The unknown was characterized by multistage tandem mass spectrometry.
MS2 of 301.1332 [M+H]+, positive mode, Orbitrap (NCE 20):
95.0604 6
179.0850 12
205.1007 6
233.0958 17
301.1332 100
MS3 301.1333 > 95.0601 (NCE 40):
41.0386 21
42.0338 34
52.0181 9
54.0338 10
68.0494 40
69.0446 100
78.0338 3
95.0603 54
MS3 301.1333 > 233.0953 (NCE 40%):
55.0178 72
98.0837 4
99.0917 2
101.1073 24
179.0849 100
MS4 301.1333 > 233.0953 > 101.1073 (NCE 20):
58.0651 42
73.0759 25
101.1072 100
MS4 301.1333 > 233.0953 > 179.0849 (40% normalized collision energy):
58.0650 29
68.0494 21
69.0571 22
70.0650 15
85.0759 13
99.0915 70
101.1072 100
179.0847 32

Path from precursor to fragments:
C12H21N4O3S+ -(C7H14N2O3S)-> C5H7N2+
C12H21N4O3S+ -(C3H4N2)-> C9H17N2O3S+ -(C4H4O3S)-> C5H13N2+
C12H21N4O3S+ -(C3H4N2)-> C9H17N2O3S+ -(C3H2O)-> C6H15N2O2S+
Molecular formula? C12H20N4O3S. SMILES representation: CC(C(=O)N1CCCN(S(C)(=O)=O)CC1)n1cccn1.
